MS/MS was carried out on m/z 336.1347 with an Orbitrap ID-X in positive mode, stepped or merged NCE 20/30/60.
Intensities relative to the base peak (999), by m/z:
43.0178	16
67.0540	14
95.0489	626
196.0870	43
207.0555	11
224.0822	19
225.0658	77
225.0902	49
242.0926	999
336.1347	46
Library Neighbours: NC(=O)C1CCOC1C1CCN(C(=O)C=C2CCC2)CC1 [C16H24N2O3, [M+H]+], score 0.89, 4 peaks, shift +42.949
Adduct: [M+H]+
Neutral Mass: 335.1270
Formula: C19H17N3O3
Smiles: Cc1ccc(CNc2ncnc3ccc(-c4ccc(CO)o4)cc23)o1
